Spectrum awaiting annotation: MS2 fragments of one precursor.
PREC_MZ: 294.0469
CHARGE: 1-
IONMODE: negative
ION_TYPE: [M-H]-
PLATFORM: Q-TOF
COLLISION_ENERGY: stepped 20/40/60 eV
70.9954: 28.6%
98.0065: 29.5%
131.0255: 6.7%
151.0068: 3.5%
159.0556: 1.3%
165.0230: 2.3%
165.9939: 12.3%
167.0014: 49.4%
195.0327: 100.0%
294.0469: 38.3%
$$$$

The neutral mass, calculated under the [M-H]- assumption, is 294.0469 + 1.0073 = 295.0542 Da.
10 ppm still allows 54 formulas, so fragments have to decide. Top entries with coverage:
C13H14ClN3OS -1.5 ppm, 100%
C8H8F3N5O4 +4.5 ppm, 100%
C14H9N5OS +4.7 ppm, 100%
C11H13N5OS2 -6.7 ppm, 100%
The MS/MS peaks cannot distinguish C13H14ClN3OS from C8H8F3N5O4. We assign C13H14ClN3OS (-1.5 ppm error, RDBE 8).
Annotated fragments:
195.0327 C9H8ClN2O-, loss of C4H5NS
167.0014 C7H4ClN2O-, loss of C6H9NS
165.9939 C7H3ClN2O-, loss of C6H10NS
151.0068 C7H4ClN2-, loss of C6H9NOS
131.0255 C7H3N2O-, loss of C6H10ClNS
98.0065 C4H4NS-, loss of C9H9ClN2O
Give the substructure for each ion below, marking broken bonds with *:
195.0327 *C(=O)Nc1cc(Cl)ccc1NCC
167.0014 *Nc1ccc(Cl)cc1NC(*)=O
165.9939 *Nc1ccc(Cl)cc1NC(*)=O
151.0068 *CNc1ccc(Cl)cc1N*
Name: N-[5-chloro-2-(ethylamino)phenyl]-4-methyl-1,3-thiazole-5-carboxamide; Formula: C13H14ClN3OS; SMILES: CCNc1ccc(Cl)cc1NC(=O)c1scnc1C
